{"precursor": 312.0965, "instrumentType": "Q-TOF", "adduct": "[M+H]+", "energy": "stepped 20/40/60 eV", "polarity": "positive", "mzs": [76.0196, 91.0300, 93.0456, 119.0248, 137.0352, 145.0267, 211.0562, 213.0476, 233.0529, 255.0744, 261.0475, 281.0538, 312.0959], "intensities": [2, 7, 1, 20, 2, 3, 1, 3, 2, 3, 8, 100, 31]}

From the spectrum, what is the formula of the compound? C14H12F3N3O2
Structural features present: urea; benzene ring; pyridine; trifluoromethyl
Output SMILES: CNC(=O)Nc1ccc(Oc2ccc(C(F)(F)F)cc2)nc1
